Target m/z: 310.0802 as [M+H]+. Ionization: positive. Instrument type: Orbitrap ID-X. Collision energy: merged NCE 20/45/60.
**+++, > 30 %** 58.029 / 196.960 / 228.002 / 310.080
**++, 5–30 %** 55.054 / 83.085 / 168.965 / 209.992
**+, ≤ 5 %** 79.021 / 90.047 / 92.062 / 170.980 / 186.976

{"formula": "C15H20BrNO", "smiles": "Cc1ccc(C(=O)N(C)C2CCCCC2)cc1Br", "name": "3-bromo-N-cyclohexyl-N,4-dimethylbenzamide"}
